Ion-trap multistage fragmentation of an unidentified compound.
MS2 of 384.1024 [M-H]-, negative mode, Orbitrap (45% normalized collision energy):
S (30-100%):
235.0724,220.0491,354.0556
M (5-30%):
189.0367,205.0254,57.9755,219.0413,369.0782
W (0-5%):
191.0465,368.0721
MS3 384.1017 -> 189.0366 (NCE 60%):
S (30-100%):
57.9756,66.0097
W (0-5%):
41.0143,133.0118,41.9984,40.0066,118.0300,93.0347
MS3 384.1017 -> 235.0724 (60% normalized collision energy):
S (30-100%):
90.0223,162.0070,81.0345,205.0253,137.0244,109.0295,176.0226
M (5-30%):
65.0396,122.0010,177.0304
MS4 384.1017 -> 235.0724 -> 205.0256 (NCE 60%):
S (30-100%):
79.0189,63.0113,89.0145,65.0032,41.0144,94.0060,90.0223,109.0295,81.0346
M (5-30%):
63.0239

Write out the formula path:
C19H18N3O4S- -(C10H11O4)-> C9H7N3S-
formula: C19H19N3O4S
name: N-(5-benzyl-1,3,4-thiadiazol-2-yl)-3,4,5-trimethoxybenzamide
smiles: COc1cc(C(=O)Nc2nnc(Cc3ccccc3)s2)cc(OC)c1OC
